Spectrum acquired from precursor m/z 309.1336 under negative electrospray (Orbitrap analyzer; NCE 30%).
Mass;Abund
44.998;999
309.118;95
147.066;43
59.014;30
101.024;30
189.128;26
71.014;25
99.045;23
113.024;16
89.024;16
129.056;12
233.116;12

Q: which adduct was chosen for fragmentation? [M+HCOO]-. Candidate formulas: C10H21ClN4O2 (+0.4 ppm), C13H22F2OS (-2.1 ppm), C15H20O4 (-2.9 ppm), C8H17FN6O3 (+3.0 ppm); 6 CHNOPSFCl formulas within 5 ppm. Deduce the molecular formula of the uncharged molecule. C15H20O4. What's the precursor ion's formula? C16H21O6-. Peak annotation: 59.014 C2H3O2-; 44.998 CHO2-. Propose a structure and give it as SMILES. C=C1CC2OC(=O)C(=C)C2C(O)C=C(C)CCC1O. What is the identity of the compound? tatridin B. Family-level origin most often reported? Asteraceae.
